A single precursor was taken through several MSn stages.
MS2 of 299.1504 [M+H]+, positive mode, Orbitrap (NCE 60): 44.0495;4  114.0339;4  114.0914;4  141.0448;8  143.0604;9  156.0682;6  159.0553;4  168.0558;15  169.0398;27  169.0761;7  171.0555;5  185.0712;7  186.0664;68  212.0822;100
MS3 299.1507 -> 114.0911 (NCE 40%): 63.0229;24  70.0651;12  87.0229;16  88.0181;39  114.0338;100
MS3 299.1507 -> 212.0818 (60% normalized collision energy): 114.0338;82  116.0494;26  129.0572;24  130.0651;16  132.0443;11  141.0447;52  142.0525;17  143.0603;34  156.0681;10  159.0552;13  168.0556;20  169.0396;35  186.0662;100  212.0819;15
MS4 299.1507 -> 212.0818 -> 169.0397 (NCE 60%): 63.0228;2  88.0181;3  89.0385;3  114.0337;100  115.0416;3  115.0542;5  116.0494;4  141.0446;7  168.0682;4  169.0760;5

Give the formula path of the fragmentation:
C16H19N4O2+ -(C10H7N3O)-> C6H12NO+
C16H19N4O2+ -(C4H9NO)-> C12H10N3O+ -(C2H5N)-> C10H5N2O+
{"formula": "C16H18N4O2", "smiles": "n1(CCN2CCOCC2)ncc2c([nH]c3ccccc32)c1=O"}
